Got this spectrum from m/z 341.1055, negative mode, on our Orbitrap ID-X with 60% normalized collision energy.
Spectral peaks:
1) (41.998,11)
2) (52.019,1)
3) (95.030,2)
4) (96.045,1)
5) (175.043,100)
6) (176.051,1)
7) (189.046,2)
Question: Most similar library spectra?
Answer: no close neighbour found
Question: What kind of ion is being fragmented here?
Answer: [M-H]-
Question: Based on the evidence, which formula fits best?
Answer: C17H15FN4O3
Question: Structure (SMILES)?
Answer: Cc1cc(NC(=O)C(C)n2nc(-c3ccc(F)cc3)ccc2=O)on1
